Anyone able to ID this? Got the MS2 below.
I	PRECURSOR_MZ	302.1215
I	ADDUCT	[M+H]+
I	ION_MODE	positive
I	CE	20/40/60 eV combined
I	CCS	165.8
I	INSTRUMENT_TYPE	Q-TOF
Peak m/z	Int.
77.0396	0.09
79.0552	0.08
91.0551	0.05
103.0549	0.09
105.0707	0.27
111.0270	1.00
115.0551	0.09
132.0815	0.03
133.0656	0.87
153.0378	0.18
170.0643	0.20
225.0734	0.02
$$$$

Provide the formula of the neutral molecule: C17H19NO2S
Groups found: amide; alcohol; benzene ring; thiophene
2D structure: Cc1ccc(CCC(=O)NC2c3ccccc3CC2O)s1
Proper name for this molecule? N-[(1R,2S)-2-hydroxy-2,3-dihydro-1H-inden-1-yl]-3-(5-methylthiophen-2-yl)propanamide
